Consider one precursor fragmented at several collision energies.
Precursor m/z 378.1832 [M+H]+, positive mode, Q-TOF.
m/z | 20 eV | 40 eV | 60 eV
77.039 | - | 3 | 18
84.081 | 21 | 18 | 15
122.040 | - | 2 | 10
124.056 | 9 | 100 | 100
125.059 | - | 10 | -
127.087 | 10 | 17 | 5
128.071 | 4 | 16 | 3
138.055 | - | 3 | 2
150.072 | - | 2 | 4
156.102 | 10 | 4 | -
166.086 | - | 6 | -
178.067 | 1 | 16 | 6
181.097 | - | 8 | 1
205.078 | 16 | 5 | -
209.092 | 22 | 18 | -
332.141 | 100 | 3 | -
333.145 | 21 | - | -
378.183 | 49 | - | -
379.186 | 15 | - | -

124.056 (C7H7FN+) becomes the base peak at high energy, while 332.141 (C17H19FN3O3+) holds that role at low energy.
- Main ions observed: 332.141 C17H19FN3O3+, 209.092 C10H13N2O3+, 205.078 C11H10FN2O+, 178.067 C10H9FNO+, 128.071 C6H10NO2+, 127.087 C6H11N2O+, 124.056 C7H7FN+, 122.040 C7H5FN+
- Which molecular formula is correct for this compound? C19H24FN3O4
- Tentative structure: CCOC(=O)N1CCC(NC(=O)C2CC(=O)N(c3ccccc3F)C2)CC1
